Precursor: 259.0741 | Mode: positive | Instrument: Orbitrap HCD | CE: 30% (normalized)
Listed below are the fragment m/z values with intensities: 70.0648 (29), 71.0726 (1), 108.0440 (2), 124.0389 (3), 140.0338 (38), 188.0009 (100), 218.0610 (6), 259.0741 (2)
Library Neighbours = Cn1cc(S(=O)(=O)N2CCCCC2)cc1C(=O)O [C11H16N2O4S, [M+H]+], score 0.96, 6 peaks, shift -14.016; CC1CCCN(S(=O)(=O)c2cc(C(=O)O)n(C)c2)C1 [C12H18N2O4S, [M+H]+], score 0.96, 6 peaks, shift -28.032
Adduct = [M+H]+
Formula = C10H14N2O4S
Smiles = Cn1cc(S(=O)(=O)N2CCCC2)cc1C(=O)O
